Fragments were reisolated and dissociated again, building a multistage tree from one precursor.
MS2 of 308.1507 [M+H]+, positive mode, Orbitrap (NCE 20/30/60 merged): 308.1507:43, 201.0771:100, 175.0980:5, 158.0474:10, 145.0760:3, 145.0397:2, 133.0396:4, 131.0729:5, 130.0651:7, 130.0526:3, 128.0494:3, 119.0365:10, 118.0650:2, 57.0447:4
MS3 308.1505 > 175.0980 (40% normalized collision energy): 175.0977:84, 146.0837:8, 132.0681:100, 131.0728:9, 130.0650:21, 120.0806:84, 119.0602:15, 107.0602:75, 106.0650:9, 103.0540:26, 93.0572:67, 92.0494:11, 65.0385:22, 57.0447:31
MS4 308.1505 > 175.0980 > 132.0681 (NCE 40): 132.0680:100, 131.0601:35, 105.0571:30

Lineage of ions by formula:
C17H18N5O+ -(C8H7NO)-> C9H11N4+ -(CH3N2)-> C8H8N2+
Predicted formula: C17H17N5O
Identify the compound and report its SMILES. n1nn(-c2ccc(NC(=O)Nc3ccccc3C)cc2)cc1C
Compound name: DDX3-IN-1
